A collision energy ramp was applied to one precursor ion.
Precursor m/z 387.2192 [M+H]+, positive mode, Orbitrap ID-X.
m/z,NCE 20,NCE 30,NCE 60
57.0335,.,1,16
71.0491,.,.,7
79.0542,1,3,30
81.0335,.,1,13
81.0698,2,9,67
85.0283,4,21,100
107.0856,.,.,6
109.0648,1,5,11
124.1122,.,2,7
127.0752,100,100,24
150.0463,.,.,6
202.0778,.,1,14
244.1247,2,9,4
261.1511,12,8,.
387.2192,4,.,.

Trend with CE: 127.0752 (C7H11O2+) dominant early, 85.0283 (C4H5O2+) dominant late.
1. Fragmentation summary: 261.1511 C14H18FN4+; 202.0778 C11H9FN3+; 127.0752 C7H11O2+; 109.0648 C7H9O+; 85.0283 C4H5O2+; 81.0698 C6H9+; 81.0335 C5H5O+; 79.0542 C6H7+
2. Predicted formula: C21H27FN4O2
3. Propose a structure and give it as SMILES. N#Cc1cnc(N2CCC(C3(NC(=O)CCC4CCCO4)CC3)CC2)c(F)c1
